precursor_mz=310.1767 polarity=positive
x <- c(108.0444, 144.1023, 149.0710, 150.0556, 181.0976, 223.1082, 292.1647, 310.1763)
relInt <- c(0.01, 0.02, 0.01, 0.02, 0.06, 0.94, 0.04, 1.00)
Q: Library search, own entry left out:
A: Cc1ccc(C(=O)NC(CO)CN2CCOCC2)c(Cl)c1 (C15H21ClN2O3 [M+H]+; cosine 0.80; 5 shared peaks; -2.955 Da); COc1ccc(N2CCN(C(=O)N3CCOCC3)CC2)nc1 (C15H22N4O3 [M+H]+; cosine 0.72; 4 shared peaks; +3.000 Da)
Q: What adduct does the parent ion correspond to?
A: [M+H]+
Q: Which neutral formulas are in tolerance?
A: C15H23N3O4 (+1.8 ppm), C18H22F3N (-3.3 ppm), C13H28NO5P (-3.5 ppm), C12H27N3O4S (-9.1 ppm); 21 CHNOPSFCl formulas within 10 ppm
Q: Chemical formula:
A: C15H23N3O4
Q: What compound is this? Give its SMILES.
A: Cc1onc(C2CC2)c1C(=O)NC(CO)CN1CCOCC1
Q: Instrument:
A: Bruker timsTOF Pro 2
Q: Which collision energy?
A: 20 eV
Q: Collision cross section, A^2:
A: 172.0
